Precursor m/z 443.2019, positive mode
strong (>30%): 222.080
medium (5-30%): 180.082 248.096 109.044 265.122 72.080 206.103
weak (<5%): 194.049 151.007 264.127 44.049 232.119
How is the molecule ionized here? [M+H]+. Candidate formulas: C22H27FN6OS (-1.1 ppm), C17H30N8O2S2 (+3.0 ppm), C29H30O2S (-4.6 ppm), C27H27ClN4 (+5.0 ppm); 88 CHNOPSFCl formulas within 5 ppm. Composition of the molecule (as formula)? C22H27FN6OS. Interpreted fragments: 265.122 C11H17N6S+, 248.096 C11H14N5S+, 222.080 C9H12N5S+, 180.082 C10H11FNO+, 109.044 C7H6F+, 72.080 C4H10N+. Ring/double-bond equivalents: 12. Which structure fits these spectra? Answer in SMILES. CC(C)Sc1nc(N2CCCC2)c2cnn(CCNC(=O)Cc3ccc(F)cc3)c2n1. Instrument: Orbitrap ID-X. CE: NCE 60.
